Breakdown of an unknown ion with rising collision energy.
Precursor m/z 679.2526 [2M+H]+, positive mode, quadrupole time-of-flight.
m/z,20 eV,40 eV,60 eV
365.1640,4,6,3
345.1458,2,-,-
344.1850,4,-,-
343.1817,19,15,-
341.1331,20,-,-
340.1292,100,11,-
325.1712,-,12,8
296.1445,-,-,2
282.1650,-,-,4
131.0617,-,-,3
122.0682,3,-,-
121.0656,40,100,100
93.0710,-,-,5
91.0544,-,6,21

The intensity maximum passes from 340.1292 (C18H18N3O4+) at low energy to 121.0656 (C8H9O+) at high energy.
Fragments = 340.1292 C18H18N3O4+; 121.0656 C8H9O+; 91.0544 C7H7+
Formula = C18H17N3O4
Smiles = COc1ccccc1CNC(=O)Cn1c(-c2ccccc2)noc1=O
Name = N-[(2-methoxyphenyl)methyl]-2-(5-oxo-3-phenyl-4,5-dihydro-1,2,4-oxadiazol-4-yl)acetamide
